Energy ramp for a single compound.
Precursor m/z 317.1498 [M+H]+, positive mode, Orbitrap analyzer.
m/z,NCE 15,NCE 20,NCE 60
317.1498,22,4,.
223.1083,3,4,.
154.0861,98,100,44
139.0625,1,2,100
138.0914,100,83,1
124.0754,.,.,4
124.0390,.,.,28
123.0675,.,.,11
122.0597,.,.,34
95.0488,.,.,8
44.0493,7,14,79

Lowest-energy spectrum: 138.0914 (C8H12NO+) on top. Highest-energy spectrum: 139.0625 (C7H9NO2+) on top.
Which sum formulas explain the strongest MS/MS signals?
154.0861 C8H12NO2+; 139.0625 C7H9NO2+; 138.0914 C8H12NO+; 123.0675 C7H9NO+; 122.0597 C7H8NO+; 44.0493 C2H6N+
Formula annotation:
C17H20N2O4
Connectivity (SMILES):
C(CNC(=O)Nc1ccc(OC)cc1OC)Oc1ccccc1
